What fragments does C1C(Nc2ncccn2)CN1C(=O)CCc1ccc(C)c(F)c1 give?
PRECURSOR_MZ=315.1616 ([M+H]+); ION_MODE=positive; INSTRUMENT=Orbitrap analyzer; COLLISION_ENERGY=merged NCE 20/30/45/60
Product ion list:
peak_mz | Height | Ion
:--- | :--- | :---
56.0492 | 0.09 | C3H6N+
70.0648 | 0.03 | C4H8N+
91.0539 | 0.02 | C7H7+
96.0553 | 0.09 | C4H6N3+
97.0393 | 0.17 | C4H5N2O+
106.0397 | 0.10 | C5H4N3+
107.0601 | 0.04 | C6H7N2+
108.0554 | 0.13 | C5H6N3+
109.0446 | 0.02 | C7H6F+
120.0554 | 0.03 | C6H6N3+
122.0709 | 0.06 | C6H8N3+
123.0602 | 0.14 | C8H8F+
134.0711 | 0.88 | C7H8N3+
137.0759 | 0.07 | C9H10F+
151.0977 | 0.67 | C7H11N4+
152.0819 | 0.04 | 
219.1246 | 0.09 | 
247.0885 | 0.07 | 
315.1619 | 1.00 | C17H20FN4O+
